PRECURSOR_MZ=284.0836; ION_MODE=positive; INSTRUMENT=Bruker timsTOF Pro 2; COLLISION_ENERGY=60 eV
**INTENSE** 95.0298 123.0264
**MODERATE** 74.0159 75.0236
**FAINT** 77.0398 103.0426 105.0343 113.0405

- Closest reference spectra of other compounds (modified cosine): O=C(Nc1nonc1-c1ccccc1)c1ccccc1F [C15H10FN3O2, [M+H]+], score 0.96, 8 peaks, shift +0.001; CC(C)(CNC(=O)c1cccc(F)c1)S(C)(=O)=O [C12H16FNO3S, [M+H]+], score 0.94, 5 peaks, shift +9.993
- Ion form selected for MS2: [M+H]+
- Candidate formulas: C10H13F4N3S (-1.1 ppm), C12H11F2N3O3 (-1.9 ppm), C15H10FN3O2 (+2.2 ppm), C14H15ClFNO2 (-4.3 ppm), C6H13F4N3O5 (-9.9 ppm); 34 CHNOPSFCl formulas within 10 ppm
- State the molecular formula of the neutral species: C15H10FN3O2
- Can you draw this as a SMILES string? O=C(Nc1nonc1-c1ccccc1)c1ccc(F)cc1
